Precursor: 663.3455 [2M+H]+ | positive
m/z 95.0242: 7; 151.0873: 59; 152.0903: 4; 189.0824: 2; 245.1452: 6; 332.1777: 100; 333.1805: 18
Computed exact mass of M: 331.1696
Provide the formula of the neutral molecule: C18H22FN3O2
Which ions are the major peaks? 95.0242 C4H3N2O+
Please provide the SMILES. CC(C)Cn1cc(C(=O)N2CCOC(c3cccc(F)c3)C2)cn1
MS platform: Bruker timsTOF Pro 2
Collision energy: 20/40/60 eV combined
CCS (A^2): 264.3
